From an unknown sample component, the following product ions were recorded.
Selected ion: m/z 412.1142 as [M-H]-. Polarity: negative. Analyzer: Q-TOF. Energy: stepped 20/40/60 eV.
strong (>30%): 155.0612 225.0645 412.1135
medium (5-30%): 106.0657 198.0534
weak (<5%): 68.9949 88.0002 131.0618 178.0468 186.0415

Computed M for [M-H]-: 412.1142 + 1.0073 = 413.1215
Accurate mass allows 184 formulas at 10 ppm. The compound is C19H14F3N7O (+0.7 ppm, 15 rings plus double bonds).
Fragments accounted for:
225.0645 C11H8F3N2-, loss of C8H5N5O
155.0612 C10H7N2-, loss of C9H6F3N5O
Output: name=1-(3-methylphenyl)-N-[6-(2H-1,2,3-triazol-2-yl)pyridin-3-yl]-5-(trifluoromethyl)-1H-pyrazole-4-carboxamide; formula=C19H14F3N7O; smiles=c1(C)cccc(-n2ncc(C(=O)Nc3ccc(-n4nccn4)nc3)c2C(F)(F)F)c1
